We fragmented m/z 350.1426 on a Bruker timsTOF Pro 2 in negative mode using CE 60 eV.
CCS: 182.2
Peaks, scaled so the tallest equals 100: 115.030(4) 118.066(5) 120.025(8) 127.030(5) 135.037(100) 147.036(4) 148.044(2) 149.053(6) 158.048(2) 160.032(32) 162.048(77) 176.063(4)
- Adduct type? [M-H]-
- Neutral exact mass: 351.1495
- Formulas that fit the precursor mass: C13H26ClN5O2S (+0.9 ppm), C19H18FN5O (+1.0 ppm), C11H22F5N5S (-4.9 ppm), C16H22FN5OS (-8.6 ppm), C8H24ClF2N9S (-9.5 ppm); 54 CHNOPSFCl formulas within 10 ppm
- Proposed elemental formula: C19H18FN5O
- Which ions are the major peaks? 162.048 C8H5FN3-, 160.032 C8H3FN3-, 149.053 C8H6FN2-, 127.030 C8H3N2-, 118.066 C8H8N-
- Putative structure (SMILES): CN1C(=O)CC(CNc2ncnc3ccc(F)cc23)C1c1ccncc1
